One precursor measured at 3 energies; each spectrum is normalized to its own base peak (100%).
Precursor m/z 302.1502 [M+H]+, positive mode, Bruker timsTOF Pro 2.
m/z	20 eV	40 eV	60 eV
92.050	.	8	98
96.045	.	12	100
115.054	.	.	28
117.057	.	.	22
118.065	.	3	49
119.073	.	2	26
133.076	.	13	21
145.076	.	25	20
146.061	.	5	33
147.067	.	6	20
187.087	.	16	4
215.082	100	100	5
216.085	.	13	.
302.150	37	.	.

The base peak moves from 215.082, C12H11N2O2+, at the lowest energy to 96.045, C5H6NO+, at the highest.
{"formula": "C16H19N3O3", "smiles": "N#CCCCC(=O)Nc1cccc(C(=O)N2CCOCC2)c1"}
